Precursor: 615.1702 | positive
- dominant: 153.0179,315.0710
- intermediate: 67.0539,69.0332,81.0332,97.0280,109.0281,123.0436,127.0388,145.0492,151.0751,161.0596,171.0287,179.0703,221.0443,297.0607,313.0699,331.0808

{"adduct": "[M+H-H2O]+", "formula": "C30H32O15", "fragments": "315.0710 C13H15O9+, 171.0287 C7H7O5+, 153.0179 C7H5O4+", "rdbe": "15", "class": "Prenol lipids", "smiles": "CC12CC3(O)OC(O1)C1(COC(=O)c4ccccc4)C3CC21OC1OC(COC(=O)c2cc(O)c(O)c(O)c2)C(O)C(O)C1O", "name": "galloylpaeoniflorin", "reported_from": "Paeonia lactiflora, Paeonia suffruticosa, among others", "instrument": "Orbitrap ID-X", "collision_energy": "NCE 15/20/60 merged"}
